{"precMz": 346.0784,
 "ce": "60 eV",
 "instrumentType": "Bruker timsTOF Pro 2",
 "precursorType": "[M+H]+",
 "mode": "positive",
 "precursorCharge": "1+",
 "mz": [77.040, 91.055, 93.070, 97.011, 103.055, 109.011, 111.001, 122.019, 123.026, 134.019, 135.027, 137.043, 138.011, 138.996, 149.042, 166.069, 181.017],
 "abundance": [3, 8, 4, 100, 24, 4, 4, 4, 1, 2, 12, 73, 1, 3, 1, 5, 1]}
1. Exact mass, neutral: 345.0703
2. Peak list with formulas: 166.069 C9H12NS+, 137.043 C8H9S+, 135.027 C8H7S+, 122.019 C7H6S+, 97.011 C5H5S+
3. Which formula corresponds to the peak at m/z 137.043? C8H9S+
4. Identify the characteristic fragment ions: 77.040 = phenyl
5. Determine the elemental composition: C17H16ClN3OS
6. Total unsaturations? 11
7. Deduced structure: Clc1ccc(-c2nnc(CN3CCCC3c3ccsc3)o2)cc1
